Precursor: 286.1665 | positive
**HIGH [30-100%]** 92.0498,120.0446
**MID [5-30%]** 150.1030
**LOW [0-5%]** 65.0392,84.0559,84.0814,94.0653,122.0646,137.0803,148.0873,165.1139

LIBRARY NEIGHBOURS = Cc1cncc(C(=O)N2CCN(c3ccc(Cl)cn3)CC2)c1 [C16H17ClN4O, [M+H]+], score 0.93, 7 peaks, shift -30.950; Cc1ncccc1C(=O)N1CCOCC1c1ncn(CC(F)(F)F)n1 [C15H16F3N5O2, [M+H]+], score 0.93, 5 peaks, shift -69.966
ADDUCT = [M+H]+
NEUTRAL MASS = 285.1590
FORMULA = C15H19N5O
SMILES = n1cc(C(=O)N2CCCCC2c2n[nH]c(C)n2)ccc1C
INSTRUMENT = Bruker timsTOF Pro 2
COLLISION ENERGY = 40 eV
CCS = 171.9
